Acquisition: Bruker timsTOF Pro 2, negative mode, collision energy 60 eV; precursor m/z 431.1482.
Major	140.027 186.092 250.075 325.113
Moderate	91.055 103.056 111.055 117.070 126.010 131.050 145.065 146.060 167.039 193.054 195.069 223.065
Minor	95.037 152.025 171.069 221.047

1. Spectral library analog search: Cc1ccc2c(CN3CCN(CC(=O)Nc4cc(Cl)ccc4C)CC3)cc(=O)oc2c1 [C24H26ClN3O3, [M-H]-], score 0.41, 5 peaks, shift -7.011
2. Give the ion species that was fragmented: [M+HCOO]-
3. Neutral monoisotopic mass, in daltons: 386.1510
4. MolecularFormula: C20H23ClN4O2
5. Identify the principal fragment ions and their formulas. 325.113 C19H18ClN2O-, 250.075 C12H13ClN3O-, 193.054 C10H10ClN2-, 186.092 C12H12NO-, 140.027 C7H7ClN-
6. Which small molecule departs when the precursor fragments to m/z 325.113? C2H6N2O3
7. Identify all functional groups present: amide, aniline nitrogen, urea, benzene ring, pyrrolidine, aryl chloride
8. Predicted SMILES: c1(Cl)ccc(N2CCC(NC(=O)C(Cc3ccccc3)NC(N)=O)C2)cc1
